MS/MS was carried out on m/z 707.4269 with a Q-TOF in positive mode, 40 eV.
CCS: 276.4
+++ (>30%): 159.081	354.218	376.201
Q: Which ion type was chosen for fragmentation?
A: [2M+H]+
Q: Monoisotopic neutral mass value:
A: 353.2103
Q: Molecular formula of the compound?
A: C21H27N3O2
Q: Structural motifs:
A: amide; benzene ring; piperidine
Q: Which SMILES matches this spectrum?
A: CC(C)c1nc(C2CCCN(C(=O)c3cccc4c3CCCC4)C2)no1
Q: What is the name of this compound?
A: 3-[5-(propan-2-yl)-1,2,4-oxadiazol-3-yl]-1-(5,6,7,8-tetrahydronaphthalene-1-carbonyl)piperidine
